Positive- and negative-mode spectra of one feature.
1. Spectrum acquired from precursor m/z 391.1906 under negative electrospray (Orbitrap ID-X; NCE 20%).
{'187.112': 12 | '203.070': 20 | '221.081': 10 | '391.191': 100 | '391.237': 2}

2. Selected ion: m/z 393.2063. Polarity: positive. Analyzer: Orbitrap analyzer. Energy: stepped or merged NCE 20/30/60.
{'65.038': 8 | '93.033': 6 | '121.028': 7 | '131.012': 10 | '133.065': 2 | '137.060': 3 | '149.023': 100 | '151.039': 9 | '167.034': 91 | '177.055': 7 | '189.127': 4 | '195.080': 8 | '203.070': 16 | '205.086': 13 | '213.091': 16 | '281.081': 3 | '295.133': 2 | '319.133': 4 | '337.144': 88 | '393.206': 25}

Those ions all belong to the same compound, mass 392.1979 from 391.1906 as [M-H]-, 392.1990 from 393.2063 as [M+H]+.
Which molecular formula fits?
C25H28O4
Label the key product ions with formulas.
from the [M+H]+ precursor, 337.144 C21H21O4+, 213.091 C14H13O2+, 205.086 C12H13O3+, 203.070 C12H11O3+, 149.023 C8H5O3+
Output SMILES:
CC(C)=CCc1cc(C2CC(=O)c3ccc(O)c(CC=C(C)C)c3O2)ccc1O
Assigned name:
Glabrol
Which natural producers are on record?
Glycyrrhiza glabra, Sophora jaubertii and others
